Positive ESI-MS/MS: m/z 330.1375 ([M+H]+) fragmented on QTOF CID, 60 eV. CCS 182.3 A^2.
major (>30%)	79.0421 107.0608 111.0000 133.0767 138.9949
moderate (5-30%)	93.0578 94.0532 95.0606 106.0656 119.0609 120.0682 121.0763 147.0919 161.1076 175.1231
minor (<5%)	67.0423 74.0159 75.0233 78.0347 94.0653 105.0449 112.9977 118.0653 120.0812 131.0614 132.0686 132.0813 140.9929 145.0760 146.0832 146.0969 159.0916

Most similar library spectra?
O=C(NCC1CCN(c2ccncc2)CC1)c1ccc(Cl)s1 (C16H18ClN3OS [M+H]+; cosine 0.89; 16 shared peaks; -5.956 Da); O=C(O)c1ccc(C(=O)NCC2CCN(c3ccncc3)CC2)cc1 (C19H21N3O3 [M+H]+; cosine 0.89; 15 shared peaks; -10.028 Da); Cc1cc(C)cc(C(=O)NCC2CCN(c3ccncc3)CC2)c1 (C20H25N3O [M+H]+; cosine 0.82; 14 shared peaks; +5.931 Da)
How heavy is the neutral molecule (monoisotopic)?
329.1295
Assigned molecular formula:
C18H20ClN3O
Write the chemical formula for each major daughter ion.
138.9949 C7H4ClO+, 133.0767 C8H9N2+, 111.0000 C6H4Cl+, 107.0608 C6H7N2+, 79.0421 C5H5N+
Anyone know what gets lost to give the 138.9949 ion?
C11H17N3
Structure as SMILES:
O=C(NCC1CCN(c2ccncc2)CC1)c1ccccc1Cl
